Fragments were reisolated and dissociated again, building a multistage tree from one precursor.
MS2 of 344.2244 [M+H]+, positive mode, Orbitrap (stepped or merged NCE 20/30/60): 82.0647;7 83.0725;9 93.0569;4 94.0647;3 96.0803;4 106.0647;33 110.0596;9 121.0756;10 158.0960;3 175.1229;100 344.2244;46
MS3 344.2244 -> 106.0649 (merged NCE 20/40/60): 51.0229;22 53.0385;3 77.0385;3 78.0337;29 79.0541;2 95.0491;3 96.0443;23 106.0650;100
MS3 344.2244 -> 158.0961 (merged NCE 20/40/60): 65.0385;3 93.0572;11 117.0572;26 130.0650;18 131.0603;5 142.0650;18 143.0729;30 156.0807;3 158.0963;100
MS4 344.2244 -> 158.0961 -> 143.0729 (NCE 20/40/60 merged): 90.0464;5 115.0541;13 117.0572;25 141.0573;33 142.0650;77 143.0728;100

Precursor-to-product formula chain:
C19H27FN5+ -(C12H19FN4)-> C7H8N+
C19H27FN5+ -(C8H15FN4)-> C11H12N+ -(CH3)-> C10H9N+
MolecularFormula:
C19H26FN5
Suggested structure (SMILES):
CC(C)c1ncnc(N(C)C2CCCN(Cc3ccccn3)C2)c1F
